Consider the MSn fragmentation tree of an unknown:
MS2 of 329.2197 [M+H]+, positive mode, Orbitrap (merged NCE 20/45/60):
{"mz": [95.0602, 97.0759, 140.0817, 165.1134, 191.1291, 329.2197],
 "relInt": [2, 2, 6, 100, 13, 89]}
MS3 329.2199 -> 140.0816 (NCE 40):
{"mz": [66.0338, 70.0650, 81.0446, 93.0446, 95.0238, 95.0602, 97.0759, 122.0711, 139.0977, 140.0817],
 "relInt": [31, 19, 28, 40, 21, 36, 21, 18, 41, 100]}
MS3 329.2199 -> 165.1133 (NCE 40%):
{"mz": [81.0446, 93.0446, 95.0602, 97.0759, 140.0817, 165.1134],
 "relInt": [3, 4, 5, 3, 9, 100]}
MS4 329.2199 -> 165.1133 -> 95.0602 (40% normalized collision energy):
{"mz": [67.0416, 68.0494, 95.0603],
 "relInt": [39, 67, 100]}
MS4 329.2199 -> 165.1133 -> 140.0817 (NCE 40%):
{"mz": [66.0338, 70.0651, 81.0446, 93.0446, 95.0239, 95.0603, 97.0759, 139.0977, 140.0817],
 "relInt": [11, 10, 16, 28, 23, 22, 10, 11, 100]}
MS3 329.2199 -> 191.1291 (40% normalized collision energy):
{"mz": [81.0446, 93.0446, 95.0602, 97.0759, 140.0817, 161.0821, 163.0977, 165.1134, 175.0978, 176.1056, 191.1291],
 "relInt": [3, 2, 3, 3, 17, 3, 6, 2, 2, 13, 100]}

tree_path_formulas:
C16H25N8+ -(C8H12N4)-> C8H13N4+
C16H25N8+ -(C6H10N4)-> C10H15N4+
Formula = C16H24N8
Smiles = CN(C)c1ccnc(N2CCN(c3nccc(N(C)C)n3)CC2)n1
